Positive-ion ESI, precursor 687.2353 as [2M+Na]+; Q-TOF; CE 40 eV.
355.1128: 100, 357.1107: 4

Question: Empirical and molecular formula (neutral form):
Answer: C14H24N2O3S2
